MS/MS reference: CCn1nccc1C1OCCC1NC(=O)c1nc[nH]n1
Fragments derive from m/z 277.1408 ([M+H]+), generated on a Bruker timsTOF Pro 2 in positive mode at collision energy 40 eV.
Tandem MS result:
213.0889: 35.4 = C10H9N6+
208.1088: 62.5 = C10H14N3O2+
190.0984: 68.9 = C10H12N3O+
163.0634: 38.8 = C7H7N4O+
162.0670: 66.8 = C8H8N3O+
119.0610: 48.2 = C7H7N2+
96.0200: 100.0 = C3H2N3O+
95.0247: 63.0 = C4H3N2O+
Collision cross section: 163.5
